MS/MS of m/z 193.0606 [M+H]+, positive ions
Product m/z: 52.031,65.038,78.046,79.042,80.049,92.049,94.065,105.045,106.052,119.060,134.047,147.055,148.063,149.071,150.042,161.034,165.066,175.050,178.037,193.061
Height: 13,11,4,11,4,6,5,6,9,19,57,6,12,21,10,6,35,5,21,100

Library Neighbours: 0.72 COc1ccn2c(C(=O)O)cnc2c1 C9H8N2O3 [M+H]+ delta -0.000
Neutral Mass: 192.0535
Formula: C9H8N2O3
Smiles: Cn1ncc2c(O)cc(C(=O)O)cc21
Name: 4-hydroxy-1-methyl-1H-indazole-6-carboxylic acid
Instrument: Orbitrap ID-X, MSn scans merged into one pseudo-MS2
Collision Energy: stepped or merged NCE 20/40/45/60
